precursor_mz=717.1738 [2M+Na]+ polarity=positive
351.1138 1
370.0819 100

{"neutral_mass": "347.0917", "formula": "C16H14FN3O5", "instrument": "Bruker timsTOF Pro 2", "collision_energy": "20/40/60 eV combined", "ccs": "240.1"}
